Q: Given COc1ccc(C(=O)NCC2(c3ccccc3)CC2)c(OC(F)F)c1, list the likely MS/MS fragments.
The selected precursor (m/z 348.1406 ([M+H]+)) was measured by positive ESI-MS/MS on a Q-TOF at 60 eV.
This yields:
Intense [above 30% of base peak]: 91.0545 [C7H7+],110.0167,153.0352,95.0296,151.0394 [C8H7O3+],77.0384 [C6H5+],103.0545 [C8H7+] | Moderate [5-30%]: 116.0626 [C9H8+],97.0452,129.0701 [C10H9+],115.0545 [C9H7+],95.0494 [C6H7O+],82.0215,138.0119,75.0231 [C6H3+],143.0730 [C10H9N+]
Ion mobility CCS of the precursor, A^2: 177.7
